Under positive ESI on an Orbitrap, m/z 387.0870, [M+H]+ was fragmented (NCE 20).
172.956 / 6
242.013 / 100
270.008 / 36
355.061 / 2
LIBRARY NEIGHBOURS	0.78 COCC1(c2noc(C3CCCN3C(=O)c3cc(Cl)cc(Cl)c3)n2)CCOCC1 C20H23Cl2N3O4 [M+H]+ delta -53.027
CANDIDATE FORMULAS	C17H20Cl2N2O4 (-0.7 ppm), C11H12ClF5N8 (+0.9 ppm), C13H20FO10P (+5.0 ppm); 98 CHNOPSFCl formulas within 5 ppm
FORMULA	C17H20Cl2N2O4
FRAGMENTS	270.008 C12H10Cl2NO2+; 242.013 C11H10Cl2NO+; 172.956 C7H3Cl2O+
SMILES	COC(=O)C(C)CNC(=O)C1CCCN1C(=O)c1cc(Cl)cc(Cl)c1
